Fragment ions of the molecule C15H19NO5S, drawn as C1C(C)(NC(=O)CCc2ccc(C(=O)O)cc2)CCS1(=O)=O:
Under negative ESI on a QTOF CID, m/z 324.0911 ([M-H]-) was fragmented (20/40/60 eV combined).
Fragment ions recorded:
mz,intensity,formula
63.963,43,O2S-
78.986,178,CH3O2S-
131.017,41,C5H7O2S-
148.077,304,C9H10NO-
192.067,999,C10H10NO3-
244.098,60,C14H14NO3-
248.092,21,
280.102,28,C14H18NO3S-
324.092,749,C15H18NO5S-
